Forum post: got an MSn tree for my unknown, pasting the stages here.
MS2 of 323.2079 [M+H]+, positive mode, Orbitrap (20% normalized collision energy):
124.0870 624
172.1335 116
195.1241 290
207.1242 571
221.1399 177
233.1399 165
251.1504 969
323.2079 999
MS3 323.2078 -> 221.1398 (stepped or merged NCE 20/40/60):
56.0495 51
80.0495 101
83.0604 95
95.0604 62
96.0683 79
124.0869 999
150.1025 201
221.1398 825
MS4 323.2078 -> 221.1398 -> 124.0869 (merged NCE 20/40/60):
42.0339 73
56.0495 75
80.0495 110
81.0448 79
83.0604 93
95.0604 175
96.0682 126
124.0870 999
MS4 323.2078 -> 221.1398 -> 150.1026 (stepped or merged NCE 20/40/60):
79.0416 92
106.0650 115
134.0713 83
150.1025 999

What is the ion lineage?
C16H27N4O3+ -(C5H10O2)-> C11H17N4O+ -(C5H7NO)-> C6H10N3+
C16H27N4O3+ -(C5H10O2)-> C11H17N4O+ -(C3H5NO)-> C8H12N3+
1. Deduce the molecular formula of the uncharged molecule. C16H26N4O3
2. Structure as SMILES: Cc1cc(N2CCC(N3CC(CO)OC(C)(C)C3)C2=O)n(C)n1
